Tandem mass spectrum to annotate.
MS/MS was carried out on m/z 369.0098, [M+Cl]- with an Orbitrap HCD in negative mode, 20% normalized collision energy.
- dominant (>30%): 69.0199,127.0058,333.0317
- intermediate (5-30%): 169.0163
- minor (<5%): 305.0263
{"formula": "C13H11ClN6OS", "smiles": "O=C(CC(c1ccsc1)n1cnnn1)Nc1ccc(Cl)cn1"}
